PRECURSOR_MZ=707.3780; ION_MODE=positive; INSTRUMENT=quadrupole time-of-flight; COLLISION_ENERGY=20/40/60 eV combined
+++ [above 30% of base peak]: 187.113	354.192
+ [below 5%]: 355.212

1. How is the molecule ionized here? [2M+H]+
2. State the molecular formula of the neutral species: C19H23N5O2
3. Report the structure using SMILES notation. n1nn(C2CN(C(=O)c3ccc(C4CCCCC4)cc3)C2)cc1C(N)=O
4. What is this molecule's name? 1-[1-(4-cyclohexylbenzoyl)azetidin-3-yl]-1H-1,2,3-triazole-4-carboxamide
